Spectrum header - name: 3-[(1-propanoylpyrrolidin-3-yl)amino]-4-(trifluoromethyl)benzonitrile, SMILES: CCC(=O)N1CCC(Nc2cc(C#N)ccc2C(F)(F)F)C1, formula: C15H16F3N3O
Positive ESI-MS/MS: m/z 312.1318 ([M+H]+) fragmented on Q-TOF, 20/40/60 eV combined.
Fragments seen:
256.1064;1000
312.1327;830
236.1001;699
188.0628;481
70.0656;319
208.0689;231
216.0940;123
160.0436;79
161.0514;53
168.0565;49
141.0452;47
191.0422;42
126.0921;30
134.0406;25
Collision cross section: 172.0
